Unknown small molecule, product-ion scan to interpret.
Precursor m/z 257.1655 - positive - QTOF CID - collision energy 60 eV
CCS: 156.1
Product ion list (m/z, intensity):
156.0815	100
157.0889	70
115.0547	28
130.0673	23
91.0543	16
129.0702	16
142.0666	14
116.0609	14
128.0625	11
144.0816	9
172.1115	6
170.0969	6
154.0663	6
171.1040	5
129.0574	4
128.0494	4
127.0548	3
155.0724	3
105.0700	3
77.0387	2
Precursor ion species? [M+H]+
Neutral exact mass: 256.1576
Precursor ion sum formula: C16H21N2O+
Note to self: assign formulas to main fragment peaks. 157.0889 C11H11N+; 156.0815 C11H10N+; 115.0547 C9H7+
Fragment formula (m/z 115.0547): C9H7+
Which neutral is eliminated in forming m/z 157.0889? C5H10NO
Indicative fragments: 130.0673 = indolylmethyl (quinolinium)
What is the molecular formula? C16H20N2O
Determine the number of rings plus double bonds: 8
Structural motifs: amide, benzene ring, indole
Canonical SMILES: Cc1cccc2c(CCNC(=O)C3CC3)cn(C)c12
Title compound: N-[2-(1,7-dimethyl-1H-indol-3-yl)ethyl]cyclopropanecarboxamide
